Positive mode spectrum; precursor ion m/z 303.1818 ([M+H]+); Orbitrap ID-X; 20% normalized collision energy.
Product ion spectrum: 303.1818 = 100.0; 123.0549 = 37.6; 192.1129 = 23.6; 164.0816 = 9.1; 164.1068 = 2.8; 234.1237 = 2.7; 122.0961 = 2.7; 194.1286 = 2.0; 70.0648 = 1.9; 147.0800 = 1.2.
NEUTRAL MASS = 302.1743
PRECURSOR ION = C16H23N4O2+
FORMULA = C16H22N4O2
RDBE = 8
SMILES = CCc1onc(C)c1C1CCCN1C(=O)c1ccnn1CC
NAME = 5-ETHYL-4-[1-(1-ETHYL-1H-PYRAZOLE-5-CARBONYL)PYRROLIDIN-2-YL]-3-METHYL-1,2-OXAZOLE
